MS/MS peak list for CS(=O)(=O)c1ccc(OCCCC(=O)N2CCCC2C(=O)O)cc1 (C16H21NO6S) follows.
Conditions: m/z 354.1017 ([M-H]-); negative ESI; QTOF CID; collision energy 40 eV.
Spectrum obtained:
# MAJOR (above 30% of base peak)
155.989 171.012
# MODERATE (5-30%)
108.022 114.056
# MINOR (below 5%)
92.027
